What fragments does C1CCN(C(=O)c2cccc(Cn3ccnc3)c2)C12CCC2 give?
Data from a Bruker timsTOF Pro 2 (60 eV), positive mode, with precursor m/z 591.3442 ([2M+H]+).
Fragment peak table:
296.177 / 100
228.139 / 89
119.049 / 50
185.072 / 20
145.065 / 17
210.127 / 15
117.070 / 13
131.087 / 8
Ion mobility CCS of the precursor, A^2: 241.7
